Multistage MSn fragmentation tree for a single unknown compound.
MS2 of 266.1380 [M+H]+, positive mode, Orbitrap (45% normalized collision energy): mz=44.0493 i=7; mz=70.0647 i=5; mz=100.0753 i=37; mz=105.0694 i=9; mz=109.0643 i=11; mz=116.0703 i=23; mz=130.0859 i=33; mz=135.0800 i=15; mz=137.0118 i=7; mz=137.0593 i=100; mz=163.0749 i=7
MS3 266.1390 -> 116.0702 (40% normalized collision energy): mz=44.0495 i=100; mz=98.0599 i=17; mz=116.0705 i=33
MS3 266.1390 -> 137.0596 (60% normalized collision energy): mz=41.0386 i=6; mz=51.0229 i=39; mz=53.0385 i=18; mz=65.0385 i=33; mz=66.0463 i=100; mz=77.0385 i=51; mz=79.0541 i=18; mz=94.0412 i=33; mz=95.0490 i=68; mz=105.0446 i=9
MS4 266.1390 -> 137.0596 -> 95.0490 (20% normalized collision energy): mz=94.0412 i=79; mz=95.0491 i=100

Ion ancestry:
C14H20NO4+ -(C9H10O2)-> C5H10NO2+
C14H20NO4+ -(C6H11NO2)-> C8H9O2+ -(C2H2O)-> C6H7O+
Q: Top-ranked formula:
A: C14H19NO4
Q: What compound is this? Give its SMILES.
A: COc1ccc2c(c1)CC(CN1CC(O)C(O)C1)O2
